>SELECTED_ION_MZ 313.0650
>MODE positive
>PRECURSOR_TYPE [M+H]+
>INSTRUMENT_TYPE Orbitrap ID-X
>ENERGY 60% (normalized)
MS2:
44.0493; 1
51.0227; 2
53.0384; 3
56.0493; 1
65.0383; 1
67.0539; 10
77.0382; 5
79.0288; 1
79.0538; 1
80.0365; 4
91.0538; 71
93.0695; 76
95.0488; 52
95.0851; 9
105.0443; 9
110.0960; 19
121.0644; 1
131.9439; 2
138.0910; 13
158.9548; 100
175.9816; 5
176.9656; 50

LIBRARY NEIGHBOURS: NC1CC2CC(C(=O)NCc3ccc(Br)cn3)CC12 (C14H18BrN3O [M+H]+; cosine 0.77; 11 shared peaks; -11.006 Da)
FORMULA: C12H17BrN4O
PRECURSOR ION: C12H18BrN4O+
SMILES: NC1CC2CC(C(=O)NCc3[nH]ncc3Br)CC12
